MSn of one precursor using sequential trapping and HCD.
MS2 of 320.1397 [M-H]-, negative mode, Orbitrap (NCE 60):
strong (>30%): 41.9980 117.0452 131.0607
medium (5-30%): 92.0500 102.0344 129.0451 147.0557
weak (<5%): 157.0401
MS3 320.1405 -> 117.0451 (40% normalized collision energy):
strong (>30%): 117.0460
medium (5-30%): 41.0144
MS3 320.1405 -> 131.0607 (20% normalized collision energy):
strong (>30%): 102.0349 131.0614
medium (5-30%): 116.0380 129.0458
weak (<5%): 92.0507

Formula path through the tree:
C19H18N3O2- -(C12H13NO2)-> C7H5N2-
C19H18N3O2- -(C11H11NO2)-> C8H7N2-
Formula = C19H19N3O2
Smiles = O=C(Cn1cnc2ccccc21)NCC1Cc2ccccc2CO1
